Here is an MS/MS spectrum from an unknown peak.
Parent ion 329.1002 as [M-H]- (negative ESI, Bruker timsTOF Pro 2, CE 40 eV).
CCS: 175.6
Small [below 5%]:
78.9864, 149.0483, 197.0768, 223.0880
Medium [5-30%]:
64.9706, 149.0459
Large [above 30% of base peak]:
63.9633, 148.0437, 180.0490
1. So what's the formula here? C14H22N2O3S2
2. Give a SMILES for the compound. CC1CN(C(=O)NCC(C)(C)c2cccs2)CCS1(=O)=O
